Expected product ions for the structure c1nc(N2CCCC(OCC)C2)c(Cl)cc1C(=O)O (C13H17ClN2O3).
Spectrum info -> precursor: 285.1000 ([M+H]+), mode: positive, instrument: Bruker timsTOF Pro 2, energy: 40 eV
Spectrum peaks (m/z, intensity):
tall [over 30%] | 211.0275, 185.0120, 239.0589
medium [5 to 30%] | 155.9859, 175.0510, 165.0221, 197.0122
